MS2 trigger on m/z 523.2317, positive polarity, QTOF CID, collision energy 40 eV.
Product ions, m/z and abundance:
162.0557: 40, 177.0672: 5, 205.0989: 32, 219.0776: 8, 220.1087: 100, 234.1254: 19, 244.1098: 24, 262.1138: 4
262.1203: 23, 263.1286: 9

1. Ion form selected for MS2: [2M+H]+
2. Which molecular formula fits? C13H15N3O3
3. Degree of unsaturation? 8
4. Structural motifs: amide; lactam; benzene ring; piperazine
5. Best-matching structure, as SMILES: CC(=O)Nc1cccc(C(=O)N2CCNC(=O)C2)c1
